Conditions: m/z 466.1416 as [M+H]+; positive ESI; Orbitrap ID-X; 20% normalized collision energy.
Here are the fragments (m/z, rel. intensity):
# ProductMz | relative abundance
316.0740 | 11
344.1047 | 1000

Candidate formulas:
C26H24ClNO5 (0.0 ppm), C14H21F2N9O5S (-2.4 ppm), C12H29ClN7O6PS (+3.7 ppm), C25H21F2N3O2S (+4.4 ppm); 149 CHNOPSFCl formulas within 5 ppm
Which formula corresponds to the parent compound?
C26H24ClNO5
Structure, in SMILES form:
O=C(OCC)C1=C(C)NC2=C(C(=O)CC(c3ccc(Cl)cc3)C2)C1c1ccc2c(c1)OCO2
